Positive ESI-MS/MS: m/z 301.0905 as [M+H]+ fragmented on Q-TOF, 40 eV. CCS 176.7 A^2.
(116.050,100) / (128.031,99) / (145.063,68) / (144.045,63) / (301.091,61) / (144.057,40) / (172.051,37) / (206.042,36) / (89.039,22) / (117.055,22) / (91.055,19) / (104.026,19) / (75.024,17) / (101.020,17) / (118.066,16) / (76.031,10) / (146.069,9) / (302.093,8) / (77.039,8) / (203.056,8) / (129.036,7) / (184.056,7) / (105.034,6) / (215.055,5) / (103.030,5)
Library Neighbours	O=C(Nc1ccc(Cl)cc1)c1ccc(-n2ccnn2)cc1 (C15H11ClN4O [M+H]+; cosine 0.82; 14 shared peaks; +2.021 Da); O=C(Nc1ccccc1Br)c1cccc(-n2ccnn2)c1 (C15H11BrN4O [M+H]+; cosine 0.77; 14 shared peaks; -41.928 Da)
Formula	C15H10F2N4O
Diagnostic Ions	105.034 = benzoyl
Smiles	O=C(Nc1ccc(F)cc1F)c1cccc(-n2ccnn2)c1
